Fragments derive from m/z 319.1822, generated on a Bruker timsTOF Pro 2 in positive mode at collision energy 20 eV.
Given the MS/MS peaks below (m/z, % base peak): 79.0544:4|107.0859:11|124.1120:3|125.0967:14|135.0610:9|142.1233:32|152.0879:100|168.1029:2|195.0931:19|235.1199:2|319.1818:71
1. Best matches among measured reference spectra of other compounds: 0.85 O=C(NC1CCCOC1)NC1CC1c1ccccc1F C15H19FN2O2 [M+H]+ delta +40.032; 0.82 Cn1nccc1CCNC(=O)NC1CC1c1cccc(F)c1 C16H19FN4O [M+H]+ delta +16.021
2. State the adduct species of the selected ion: [M+H]+
3. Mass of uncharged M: 318.1744
4. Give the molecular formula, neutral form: C18H23FN2O2
5. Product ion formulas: 195.0931 C10H12FN2O+, 152.0879 C9H11FN+, 142.1233 C8H16NO+, 135.0610 C9H8F+, 125.0967 C8H13O+, 107.0859 C8H11+, 79.0544 C6H7+
6. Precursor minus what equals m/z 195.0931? C8H12O
7. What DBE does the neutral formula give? 8
8. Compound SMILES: O=C(NC1CC1c1cccc(F)c1)NC1CCCC2OCCC12
